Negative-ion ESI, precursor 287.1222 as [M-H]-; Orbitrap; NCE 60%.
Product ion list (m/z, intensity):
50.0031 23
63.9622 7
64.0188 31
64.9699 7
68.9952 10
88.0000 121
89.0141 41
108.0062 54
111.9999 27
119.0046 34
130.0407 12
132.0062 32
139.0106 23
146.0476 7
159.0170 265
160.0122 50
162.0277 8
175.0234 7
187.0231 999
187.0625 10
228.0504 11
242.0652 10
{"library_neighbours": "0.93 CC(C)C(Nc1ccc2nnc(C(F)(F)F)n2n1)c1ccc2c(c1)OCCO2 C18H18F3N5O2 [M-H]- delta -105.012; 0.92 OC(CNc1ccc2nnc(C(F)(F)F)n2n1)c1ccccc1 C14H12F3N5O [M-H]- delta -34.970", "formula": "C11H15F3N6", "fragments": "187.0231 C6H2F3N4-", "groups": "tertiary amine, trifluoromethyl", "smiles": "CCN(C)CCNc1ccc2nnc(C(F)(F)F)n2n1"}
